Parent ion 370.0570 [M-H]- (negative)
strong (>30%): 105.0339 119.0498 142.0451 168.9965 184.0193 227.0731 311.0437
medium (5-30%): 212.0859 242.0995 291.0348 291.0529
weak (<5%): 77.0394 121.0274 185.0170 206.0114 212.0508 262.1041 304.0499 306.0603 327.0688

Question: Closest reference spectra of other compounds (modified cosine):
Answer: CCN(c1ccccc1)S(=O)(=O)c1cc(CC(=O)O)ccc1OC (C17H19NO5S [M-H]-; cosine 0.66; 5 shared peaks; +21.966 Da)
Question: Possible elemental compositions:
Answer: C16H15F2NO5S (+1.0 ppm), C11H18F5NO3S2 (-1.5 ppm), C12H14F4N3O4P (-4.1 ppm); 145 CHNOPSFCl formulas within 10 ppm
Question: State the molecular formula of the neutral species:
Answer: C16H15F2NO5S
Question: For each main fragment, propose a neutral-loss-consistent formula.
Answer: 121.0274 C7H5O2-; 119.0498 C8H7O-; 105.0339 C7H5O-
Question: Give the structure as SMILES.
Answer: COc1ccc(CC(=O)O)cc1S(=O)(=O)N(C)c1ccc(F)c(F)c1
Question: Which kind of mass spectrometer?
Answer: Bruker timsTOF Pro 2
Question: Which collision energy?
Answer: stepped 20/40/60 eV
Question: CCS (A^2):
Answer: 183.8
